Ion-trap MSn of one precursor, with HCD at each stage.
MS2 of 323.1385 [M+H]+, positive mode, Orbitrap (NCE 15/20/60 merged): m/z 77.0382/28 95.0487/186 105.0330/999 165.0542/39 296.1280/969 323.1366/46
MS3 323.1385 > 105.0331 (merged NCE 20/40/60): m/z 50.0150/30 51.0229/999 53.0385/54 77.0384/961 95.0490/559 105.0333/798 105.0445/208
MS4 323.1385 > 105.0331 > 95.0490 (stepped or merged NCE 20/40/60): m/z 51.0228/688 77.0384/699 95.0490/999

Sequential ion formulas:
C19H19N2O3+ -(C12H14N2O2)-> C7H5O+
Chemical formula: C19H18N2O3
Molecular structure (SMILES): c1(C(=O)N2CCc3cc(OC)c(OC)cc3C2C#N)ccccc1
